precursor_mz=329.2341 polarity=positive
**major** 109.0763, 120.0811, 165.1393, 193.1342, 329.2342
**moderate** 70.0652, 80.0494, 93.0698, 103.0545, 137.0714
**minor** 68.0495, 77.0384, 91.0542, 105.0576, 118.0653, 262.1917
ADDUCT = [M+H]+
CANDIDATE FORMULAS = C11H30ClFN8 (+0.7 ppm), C19H28N4O (+1.6 ppm), C12H25FN10 (+6.3 ppm); 14 CHNOPSFCl formulas within 10 ppm
FORMULA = C19H28N4O
FRAGMENTS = 193.1342 C11H17N2O+, 165.1393 C10H17N2+, 137.0714 C7H9N2O+, 120.0811 C8H10N+, 109.0763 C6H9N2+, 103.0545 C8H7+, 80.0494 C5H6N+, 70.0652 C4H8N+
GROUPS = amide; pyrrolidine; pyrazole
SMILES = Cc1nn(CC(C)C)c(C)c1CC(=O)N1CCCC1c1ccc[nH]1
INSTRUMENT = Bruker timsTOF Pro 2
COLLISION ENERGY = stepped 20/40/60 eV
CCS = 183.9
